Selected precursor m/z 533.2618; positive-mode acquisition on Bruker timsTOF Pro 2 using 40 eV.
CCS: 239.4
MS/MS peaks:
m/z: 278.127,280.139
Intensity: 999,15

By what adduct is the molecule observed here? [2M+Na]+. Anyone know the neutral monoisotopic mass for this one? 255.1372. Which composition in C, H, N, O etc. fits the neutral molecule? C15H17N3O. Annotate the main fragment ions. 278.127 C15H17N3NaO+.
